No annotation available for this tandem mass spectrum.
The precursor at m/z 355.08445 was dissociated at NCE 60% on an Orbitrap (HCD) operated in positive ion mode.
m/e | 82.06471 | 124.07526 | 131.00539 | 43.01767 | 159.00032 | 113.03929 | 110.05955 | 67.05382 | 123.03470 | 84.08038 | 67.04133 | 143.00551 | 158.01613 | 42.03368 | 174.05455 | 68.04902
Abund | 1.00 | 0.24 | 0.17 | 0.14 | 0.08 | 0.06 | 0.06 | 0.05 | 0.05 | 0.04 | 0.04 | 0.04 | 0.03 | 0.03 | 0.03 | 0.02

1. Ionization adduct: [M+H]+
2. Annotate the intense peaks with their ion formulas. 159.00032 C7H5ClFO+; 131.00539 C6H5ClF+; 124.07526 C7H10NO+; 82.06471 C5H8N+; 43.01767 C2H3O+
3. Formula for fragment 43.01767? C2H3O+
4. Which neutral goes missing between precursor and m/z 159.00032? C9H12N2O3
5. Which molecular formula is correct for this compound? C16H16ClFN2O4
6. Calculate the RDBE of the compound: 9
7. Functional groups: carboxylic acid; amide; benzene ring; aryl fluoride; aryl chloride
8. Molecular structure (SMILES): Cc1noc(C)c1C(C)C(=O)NC(C(=O)O)c1ccc(Cl)c(F)c1
